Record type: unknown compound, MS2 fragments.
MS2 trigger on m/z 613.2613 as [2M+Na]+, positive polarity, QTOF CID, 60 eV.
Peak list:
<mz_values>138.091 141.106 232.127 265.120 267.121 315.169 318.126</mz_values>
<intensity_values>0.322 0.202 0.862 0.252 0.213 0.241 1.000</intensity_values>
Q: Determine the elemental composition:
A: C14H21N3O2S
Q: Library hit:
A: 2-cyclopropyl-2-methoxy-1-[4-(1,3-thiazol-2-yl)-1,4-diazepan-1-yl]ethan-1-one
Q: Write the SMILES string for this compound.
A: C1CCN(C(=O)C(OC)C2CC2)CCN1c1nccs1
